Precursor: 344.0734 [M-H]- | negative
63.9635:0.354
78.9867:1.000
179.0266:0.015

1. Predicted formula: C15H20ClNO4S
2. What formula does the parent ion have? C15H19ClNO4S-
3. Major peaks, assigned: 78.9867 CH3O2S-; 63.9635 O2S-
4. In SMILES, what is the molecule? CC(CS(C)(=O)=O)C(=O)NC1CCCOc2cc(Cl)ccc21
5. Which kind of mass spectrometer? Bruker timsTOF Pro 2
6. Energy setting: 40 eV
7. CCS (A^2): 177.3
